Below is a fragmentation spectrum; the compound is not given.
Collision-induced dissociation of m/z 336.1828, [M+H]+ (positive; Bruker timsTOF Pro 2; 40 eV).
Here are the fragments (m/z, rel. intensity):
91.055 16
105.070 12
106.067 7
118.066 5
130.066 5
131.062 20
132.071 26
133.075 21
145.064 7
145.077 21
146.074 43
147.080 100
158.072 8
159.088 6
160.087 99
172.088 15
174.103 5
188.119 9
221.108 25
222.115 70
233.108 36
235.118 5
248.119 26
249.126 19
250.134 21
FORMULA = C19H21N5O
GROUPS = aniline nitrogen; benzene ring
NAME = 4-[1-(4-methylphenyl)-1H-1,2,3,4-tetrazol-5-yl]-2-phenyl-1,4-oxazepane
SMILES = n1nc(N2CCCOC(c3ccccc3)C2)n(-c2ccc(C)cc2)n1
